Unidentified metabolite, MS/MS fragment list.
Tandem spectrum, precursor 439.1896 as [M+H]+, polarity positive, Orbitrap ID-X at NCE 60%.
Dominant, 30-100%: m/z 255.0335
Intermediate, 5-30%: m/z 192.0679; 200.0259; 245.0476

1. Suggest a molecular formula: C24H27ClN4O2
2. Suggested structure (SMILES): c1(C(=O)N2CCCN(CC3CCCO3)CC2)ccc2ncn(-c3ccc(Cl)cc3)c2c1
